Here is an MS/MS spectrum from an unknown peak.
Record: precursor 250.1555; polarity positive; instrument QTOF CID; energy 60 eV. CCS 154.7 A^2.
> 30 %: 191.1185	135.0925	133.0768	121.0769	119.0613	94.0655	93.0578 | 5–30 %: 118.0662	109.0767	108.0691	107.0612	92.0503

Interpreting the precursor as [M+H]+ gives M = 250.1555 - 1.0073, i.e. 249.1482 Da.
My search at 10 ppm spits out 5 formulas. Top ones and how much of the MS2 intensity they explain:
C13H19N3O2 +2.0 ppm, 100%
C10H20FN3O3 -2.6 ppm, 8%
C11H24NO3P -4.6 ppm, 31%
C8H20ClN7 +5.4 ppm, 8%
Scoring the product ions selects C13H19N3O2 (mass error +2.0 ppm, RDBE 6).
With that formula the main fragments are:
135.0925 C8H11N2+, loss of C5H9NO2
121.0769 C7H9N2+, loss of C6H11NO2
119.0613 C7H7N2+, loss of C6H13NO2
94.0655 C6H8N+, loss of C7H12N2O2
93.0578 C6H7N+, loss of C7H13N2O2
Fragmentation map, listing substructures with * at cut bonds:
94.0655 *c1ccncc1C
93.0578 *c1ccncc1C
Taken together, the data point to N1(c2ccncc2C)CCCC(O)(CC(N)=O)C1 (C13H19N3O2).
